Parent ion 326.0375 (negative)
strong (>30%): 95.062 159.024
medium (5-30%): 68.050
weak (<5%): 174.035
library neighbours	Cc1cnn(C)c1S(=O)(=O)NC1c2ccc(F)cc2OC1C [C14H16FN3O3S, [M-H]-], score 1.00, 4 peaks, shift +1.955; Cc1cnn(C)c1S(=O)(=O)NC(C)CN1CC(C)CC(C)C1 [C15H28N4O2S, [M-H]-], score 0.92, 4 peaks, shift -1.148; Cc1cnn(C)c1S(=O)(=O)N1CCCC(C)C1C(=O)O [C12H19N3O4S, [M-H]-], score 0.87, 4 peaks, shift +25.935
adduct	[M-H]-
formula	C13H14ClN3O3S
smiles	n1cc(C)c(S(=O)(=O)NC2COc3cccc(Cl)c32)n1C
name	N-(4-chloro-2,3-dihydro-1-benzofuran-3-yl)-1,4-dimethyl-1H-pyrazole-5-sulfonamide
instrument	Bruker timsTOF Pro 2
collision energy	40 eV
ccs	165.0
